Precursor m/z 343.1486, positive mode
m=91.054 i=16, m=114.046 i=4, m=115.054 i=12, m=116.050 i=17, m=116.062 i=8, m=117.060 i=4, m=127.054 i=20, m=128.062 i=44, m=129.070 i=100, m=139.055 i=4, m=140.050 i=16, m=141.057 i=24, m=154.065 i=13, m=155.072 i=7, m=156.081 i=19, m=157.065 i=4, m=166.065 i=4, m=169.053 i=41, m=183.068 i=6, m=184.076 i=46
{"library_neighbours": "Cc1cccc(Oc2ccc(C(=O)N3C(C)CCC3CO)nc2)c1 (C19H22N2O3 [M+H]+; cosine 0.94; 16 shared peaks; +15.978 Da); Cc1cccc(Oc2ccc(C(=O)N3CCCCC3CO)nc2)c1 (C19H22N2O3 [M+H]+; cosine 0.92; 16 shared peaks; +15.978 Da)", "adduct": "[M+H]+", "neutral_mass": "342.1402", "formula": "C19H22N2O2S", "fragments": "184.076 C12H10NO+, 169.053 C11H7NO+, 141.057 C10H7N+", "name": "5-(3-methylphenoxy)-2-[4-(methylsulfanyl)piperidine-1-carbonyl]pyridine", "smiles": "CSC1CCN(C(=O)c2ccc(Oc3cccc(C)c3)cn2)CC1", "instrument": "Bruker timsTOF Pro 2", "collision_energy": "60 eV", "ccs": "189.4"}
